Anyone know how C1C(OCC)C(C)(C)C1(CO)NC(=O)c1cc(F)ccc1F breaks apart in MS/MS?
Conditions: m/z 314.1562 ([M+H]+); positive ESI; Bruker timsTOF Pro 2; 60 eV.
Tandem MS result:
- INTENSE, > 30 %: 113.0202 141.0150
- MODERATE, 5–30 %: 77.0393
- FAINT, ≤ 5 %: 91.0548 131.0309 93.0703 94.0659
